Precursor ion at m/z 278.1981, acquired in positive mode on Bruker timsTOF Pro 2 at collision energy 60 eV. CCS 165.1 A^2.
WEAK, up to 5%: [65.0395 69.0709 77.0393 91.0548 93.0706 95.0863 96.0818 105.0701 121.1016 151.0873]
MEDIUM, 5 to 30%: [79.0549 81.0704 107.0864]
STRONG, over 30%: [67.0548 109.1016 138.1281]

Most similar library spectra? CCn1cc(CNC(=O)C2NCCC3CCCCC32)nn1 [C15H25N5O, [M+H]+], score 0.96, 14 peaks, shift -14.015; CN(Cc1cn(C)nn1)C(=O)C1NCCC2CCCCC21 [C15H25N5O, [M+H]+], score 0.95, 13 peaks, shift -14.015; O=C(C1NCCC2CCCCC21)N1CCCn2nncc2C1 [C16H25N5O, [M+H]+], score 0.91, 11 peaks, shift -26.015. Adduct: [M+H]+. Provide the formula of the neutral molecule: C14H23N5O. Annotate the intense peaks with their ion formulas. 138.1281 C9H16N+; 109.1016 C8H13+; 81.0704 C6H9+; 79.0549 C6H7+; 67.0548 C5H7+. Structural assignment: n1nn(C)cc1CNC(=O)C1NCCC2CCCCC21.
